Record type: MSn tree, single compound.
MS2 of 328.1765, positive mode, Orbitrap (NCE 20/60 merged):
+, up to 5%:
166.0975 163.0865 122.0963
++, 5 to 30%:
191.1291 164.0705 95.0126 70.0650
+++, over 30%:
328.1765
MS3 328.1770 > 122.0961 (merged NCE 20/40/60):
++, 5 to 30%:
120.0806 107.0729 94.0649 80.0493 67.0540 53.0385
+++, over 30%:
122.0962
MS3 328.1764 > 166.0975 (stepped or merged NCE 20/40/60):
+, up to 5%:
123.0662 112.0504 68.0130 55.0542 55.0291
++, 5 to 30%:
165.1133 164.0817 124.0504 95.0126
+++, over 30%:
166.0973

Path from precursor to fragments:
C17H22N5O2+ -(C9H10N4O2)-> C8H12N+
State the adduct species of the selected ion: [M+H]+
Molecular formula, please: C17H21N5O2
Top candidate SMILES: O=C(c1ccco1)N1CCN(c2cnnc(N3CCCC3)c2)CC1
